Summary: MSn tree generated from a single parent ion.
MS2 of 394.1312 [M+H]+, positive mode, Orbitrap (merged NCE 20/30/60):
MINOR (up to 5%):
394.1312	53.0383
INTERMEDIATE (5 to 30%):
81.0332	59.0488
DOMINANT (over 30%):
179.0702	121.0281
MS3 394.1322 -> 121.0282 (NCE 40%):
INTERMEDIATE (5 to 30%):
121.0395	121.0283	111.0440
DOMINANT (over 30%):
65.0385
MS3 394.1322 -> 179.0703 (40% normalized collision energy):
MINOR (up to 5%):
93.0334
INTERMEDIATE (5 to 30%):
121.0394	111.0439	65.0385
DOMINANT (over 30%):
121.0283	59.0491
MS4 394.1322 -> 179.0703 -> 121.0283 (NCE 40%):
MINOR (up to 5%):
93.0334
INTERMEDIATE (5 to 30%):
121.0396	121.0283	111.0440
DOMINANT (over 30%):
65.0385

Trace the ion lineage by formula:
C19H24NO6S+ -(C12H19NO4S)-> C7H5O2+
C19H24NO6S+ -(C9H13NO3S)-> C10H11O3+ -(C3H6O)-> C7H5O2+
formula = C19H23NO6S
smiles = COCCOc1ccc(C(=O)N2CCC(S(=O)(=O)Cc3ccco3)C2)cc1
